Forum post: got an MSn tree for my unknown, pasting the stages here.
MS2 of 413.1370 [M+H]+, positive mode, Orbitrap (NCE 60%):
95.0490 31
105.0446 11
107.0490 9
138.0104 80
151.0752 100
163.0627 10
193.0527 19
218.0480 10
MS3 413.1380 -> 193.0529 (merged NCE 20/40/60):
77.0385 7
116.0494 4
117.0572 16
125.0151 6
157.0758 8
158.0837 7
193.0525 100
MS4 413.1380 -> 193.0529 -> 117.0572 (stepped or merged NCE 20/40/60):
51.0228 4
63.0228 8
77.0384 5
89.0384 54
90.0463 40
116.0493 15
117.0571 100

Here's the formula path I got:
C21H22ClN4O3+ -(C11H12N2O3)-> C10H10ClN2+ -(C2H3ClN)-> C8H7N+
{"formula": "C21H21ClN4O3", "smiles": "COc1ccc(CC(=O)NN=Cc2c(C)nn(-c3ccccc3)c2Cl)cc1OC"}
